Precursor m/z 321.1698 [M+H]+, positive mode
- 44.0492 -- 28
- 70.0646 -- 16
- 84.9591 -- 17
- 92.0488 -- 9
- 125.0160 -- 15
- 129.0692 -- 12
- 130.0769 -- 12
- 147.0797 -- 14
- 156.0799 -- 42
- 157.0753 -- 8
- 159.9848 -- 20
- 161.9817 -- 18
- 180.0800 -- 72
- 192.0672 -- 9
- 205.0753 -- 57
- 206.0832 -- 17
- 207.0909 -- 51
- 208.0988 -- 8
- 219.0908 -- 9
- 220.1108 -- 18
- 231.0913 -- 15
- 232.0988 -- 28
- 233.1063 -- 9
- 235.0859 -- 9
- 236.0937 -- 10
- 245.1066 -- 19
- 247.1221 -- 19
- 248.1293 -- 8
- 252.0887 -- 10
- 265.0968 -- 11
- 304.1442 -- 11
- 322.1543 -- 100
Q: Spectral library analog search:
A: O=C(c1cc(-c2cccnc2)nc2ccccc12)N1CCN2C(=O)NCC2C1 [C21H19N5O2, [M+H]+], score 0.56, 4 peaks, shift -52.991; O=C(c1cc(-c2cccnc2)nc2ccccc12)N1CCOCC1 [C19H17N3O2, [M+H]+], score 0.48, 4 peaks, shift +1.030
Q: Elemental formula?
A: C19H20N4O
Q: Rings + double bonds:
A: 12
Q: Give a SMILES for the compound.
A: NC(=O)c1cccc2cn(-c3ccc(C4CCCNC4)cc3)nc12
Q: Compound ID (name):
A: Niraparib
Q: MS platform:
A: Orbitrap ID-X
Q: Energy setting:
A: NCE 60
